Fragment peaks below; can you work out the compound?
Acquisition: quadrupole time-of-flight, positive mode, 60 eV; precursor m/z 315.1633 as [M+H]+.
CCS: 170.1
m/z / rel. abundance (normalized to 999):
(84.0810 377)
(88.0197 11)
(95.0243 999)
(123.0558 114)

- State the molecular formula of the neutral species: C14H20F2N4O2
- Give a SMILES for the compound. CCn1nccc1C(=O)N1CCCCC1C(=O)NCC(F)F
